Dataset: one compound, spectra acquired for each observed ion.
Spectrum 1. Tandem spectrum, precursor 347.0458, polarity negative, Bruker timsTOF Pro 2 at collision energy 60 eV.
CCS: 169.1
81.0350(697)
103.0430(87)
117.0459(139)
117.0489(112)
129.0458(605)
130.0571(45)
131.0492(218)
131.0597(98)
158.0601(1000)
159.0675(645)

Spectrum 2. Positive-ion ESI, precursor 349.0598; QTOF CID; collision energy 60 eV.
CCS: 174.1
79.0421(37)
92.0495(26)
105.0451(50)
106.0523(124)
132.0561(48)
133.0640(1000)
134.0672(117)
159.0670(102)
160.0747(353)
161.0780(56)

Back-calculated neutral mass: 348.0531 from 347.0458 as [M-H]-; 348.0525 from 349.0598 as [M+H]+.
1. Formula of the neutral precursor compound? C14H12N4O5S
2. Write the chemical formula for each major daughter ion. from the [M-H]- precursor, 159.0675 C8H7N4-; 129.0458 C8H5N2-; 81.0350 C5H5O-
3. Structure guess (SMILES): Cc1oc(C(=O)O)cc1S(=O)(=O)Nc1ccc(-c2nnc[nH]2)cc1
